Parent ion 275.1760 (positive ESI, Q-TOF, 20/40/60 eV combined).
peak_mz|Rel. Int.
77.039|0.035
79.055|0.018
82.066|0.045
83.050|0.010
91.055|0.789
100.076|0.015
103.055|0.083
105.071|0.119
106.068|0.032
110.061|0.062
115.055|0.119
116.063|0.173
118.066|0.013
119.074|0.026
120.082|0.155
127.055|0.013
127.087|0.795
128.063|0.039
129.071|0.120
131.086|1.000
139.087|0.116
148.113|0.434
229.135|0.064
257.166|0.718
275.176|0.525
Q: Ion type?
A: [M+H]+
Q: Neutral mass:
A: 274.1681
Q: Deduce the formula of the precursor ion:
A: C16H23N2O2+
Q: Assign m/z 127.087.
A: C6H11N2O+
Q: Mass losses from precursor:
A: H2O (water) to 257.166
Q: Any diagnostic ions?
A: 91.055 = benzyl/tropylium
Q: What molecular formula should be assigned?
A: C16H22N2O2
Q: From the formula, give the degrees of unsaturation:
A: 7
Q: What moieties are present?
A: amide; alcohol; nitrile; benzene ring
Q: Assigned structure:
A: CC(C)(C#N)CC(=O)NCC(CCO)c1ccccc1
